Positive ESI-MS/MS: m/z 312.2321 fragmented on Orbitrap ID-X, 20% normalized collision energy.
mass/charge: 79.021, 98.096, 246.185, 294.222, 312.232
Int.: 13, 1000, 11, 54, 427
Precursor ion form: [M+H]+. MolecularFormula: C21H29NO. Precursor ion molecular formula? C21H30NO+. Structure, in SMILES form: OC(CCN1CCCCC1)(c1ccccc1)C1CC2C=CC1C2. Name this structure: biperiden.
